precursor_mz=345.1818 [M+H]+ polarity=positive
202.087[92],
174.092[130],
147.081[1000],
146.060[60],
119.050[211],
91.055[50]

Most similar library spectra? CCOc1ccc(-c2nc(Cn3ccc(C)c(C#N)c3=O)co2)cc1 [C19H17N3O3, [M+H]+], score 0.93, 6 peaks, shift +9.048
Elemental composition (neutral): C19H24N2O4
Fragment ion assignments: 202.087 C12H12NO2+; 174.092 C11H12NO+; 119.050 C8H7O+
Structure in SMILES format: C(C)Oc1ccc(-c2nc(CN3CCOC4COCCC43)co2)cc1
MS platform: Bruker timsTOF Pro 2
Collision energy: 40 eV
CCS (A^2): 189.2
